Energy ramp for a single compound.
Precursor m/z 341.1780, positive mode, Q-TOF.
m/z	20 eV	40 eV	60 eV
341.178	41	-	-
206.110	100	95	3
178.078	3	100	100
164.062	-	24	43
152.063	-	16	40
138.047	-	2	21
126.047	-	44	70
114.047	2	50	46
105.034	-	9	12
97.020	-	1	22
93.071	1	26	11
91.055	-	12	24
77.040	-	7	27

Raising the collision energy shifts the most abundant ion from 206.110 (C11H13FN3+) to 178.078 (C9H9FN3+).
Adduct	[M+H]+
Fragments	206.110 C11H13FN3+, 178.078 C9H9FN3+, 164.062 C8H7FN3+, 152.063 C7H7FN3+, 138.047 C6H5FN3+, 126.047 C5H5FN3+, 114.047 C4H5FN3+, 105.034 C7H5O+
Formula	C19H21FN4O
Smiles	CN(C(=O)c1ccccc1)C1CC2CCC(C1)N2c1ncc(F)cn1
